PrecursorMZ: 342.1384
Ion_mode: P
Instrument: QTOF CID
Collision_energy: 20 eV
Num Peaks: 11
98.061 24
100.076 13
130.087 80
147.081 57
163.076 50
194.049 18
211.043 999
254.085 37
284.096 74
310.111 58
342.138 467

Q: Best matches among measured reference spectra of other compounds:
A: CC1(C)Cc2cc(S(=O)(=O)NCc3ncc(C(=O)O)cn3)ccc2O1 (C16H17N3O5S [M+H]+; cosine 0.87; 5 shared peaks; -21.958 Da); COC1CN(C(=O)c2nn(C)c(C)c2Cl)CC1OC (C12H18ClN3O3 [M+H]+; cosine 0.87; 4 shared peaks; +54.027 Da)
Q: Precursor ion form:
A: [M+H]+
Q: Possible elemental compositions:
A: C16H23NO5S (+4.2 ppm), C22H16FN3 (-5.0 ppm), C12H25FN3O3PS (-7.9 ppm), C14H23N5OS2 (-9.6 ppm); 52 CHNOPSFCl formulas within 10 ppm
Q: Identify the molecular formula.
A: C16H23NO5S
Q: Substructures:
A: methoxy, sulfonamide, benzene ring, morpholine
Q: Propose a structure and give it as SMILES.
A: c1cc2c(cc1S(=O)(=O)N1CCOC(COC)C1)CC(C)(C)O2
